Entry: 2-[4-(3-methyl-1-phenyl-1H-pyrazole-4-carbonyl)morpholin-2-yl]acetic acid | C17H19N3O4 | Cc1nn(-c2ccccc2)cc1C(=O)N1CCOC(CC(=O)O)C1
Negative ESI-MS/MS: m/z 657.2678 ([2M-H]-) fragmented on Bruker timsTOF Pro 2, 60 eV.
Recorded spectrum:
#M/Z,Relative intensity,ion
157.077,0.55,C10H9N2-
158.076,0.02,
162.066,0.02,C8H8N3O-
201.067,1.00,
213.103,0.07,C13H13N2O-
328.131,0.22,C17H18N3O4-
CCS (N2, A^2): 242.7
